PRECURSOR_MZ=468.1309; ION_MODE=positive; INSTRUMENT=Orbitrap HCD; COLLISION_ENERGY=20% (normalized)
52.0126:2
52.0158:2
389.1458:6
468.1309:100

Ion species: [M+H]+. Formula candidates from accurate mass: C20H20F3N5O3S (-0.6 ppm), C13H25F3N5O6PS (+4.5 ppm), C18H19F6N5OS (+4.7 ppm); 156 CHNOPSFCl formulas within 5 ppm. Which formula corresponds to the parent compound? C20H20F3N5O3S. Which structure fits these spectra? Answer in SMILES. FC(F)(F)c1cnc(Nc2ccc(O)cc2)nc1NCc1cccc(N(C)S(C)(=O)=O)c1.
